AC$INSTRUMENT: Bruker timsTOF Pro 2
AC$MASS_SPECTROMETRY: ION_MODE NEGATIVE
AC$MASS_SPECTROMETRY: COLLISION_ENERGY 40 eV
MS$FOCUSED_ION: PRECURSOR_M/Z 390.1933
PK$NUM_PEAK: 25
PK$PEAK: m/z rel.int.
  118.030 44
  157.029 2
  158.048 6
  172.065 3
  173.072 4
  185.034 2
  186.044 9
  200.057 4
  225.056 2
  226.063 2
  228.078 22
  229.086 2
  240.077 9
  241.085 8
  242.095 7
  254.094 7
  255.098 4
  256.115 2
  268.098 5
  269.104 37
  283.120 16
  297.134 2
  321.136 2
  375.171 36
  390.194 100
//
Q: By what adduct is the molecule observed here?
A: [M-H]-
Q: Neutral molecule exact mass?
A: 391.2008
Q: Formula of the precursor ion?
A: C22H24N5O2-
Q: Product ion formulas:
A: 375.171 C21H21N5O2-; 269.104 C14H13N4O2-; 228.078 C12H10N3O2-
Q: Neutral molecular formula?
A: C22H25N5O2
Q: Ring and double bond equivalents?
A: 13
Q: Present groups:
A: amide; methoxy; tertiary amine; benzene ring; pyridine; piperazine; pyrazole
Q: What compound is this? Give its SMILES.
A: COc1ccccc1-c1cc(C(=O)N2CCN(C(C)c3ccccn3)CC2)[nH]n1
